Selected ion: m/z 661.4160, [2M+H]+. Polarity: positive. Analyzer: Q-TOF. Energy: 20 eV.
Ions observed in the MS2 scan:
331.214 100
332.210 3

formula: C18H26N4O2
